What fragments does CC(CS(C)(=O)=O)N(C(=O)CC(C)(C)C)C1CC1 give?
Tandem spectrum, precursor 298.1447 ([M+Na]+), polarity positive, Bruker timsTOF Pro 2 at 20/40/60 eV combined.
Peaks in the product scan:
S (> 30 %): [196.171 [C12H22NO+],298.145 [C13H25NNaO3S+]]
M (5–30 %): [98.096 [C6H12N+],140.108 [C8H14NO+]]
W (≤ 5 %): [100.076 [C5H10NO+]]
CCS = 237.3
